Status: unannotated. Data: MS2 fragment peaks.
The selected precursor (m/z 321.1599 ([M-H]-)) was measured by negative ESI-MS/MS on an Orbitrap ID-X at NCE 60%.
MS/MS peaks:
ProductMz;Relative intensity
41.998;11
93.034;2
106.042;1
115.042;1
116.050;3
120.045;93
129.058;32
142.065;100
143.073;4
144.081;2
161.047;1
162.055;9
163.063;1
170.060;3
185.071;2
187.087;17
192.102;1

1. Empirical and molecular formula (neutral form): C20H22N2O2
2. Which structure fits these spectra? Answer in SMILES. c1ccc(CCC(=O)NCc2ccc(OCC)cc2)c2cc[nH]c12
3. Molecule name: N-[(4-ETHOXYPHENYL)METHYL]-3-(1H-INDOL-4-YL)PROPANAMIDE
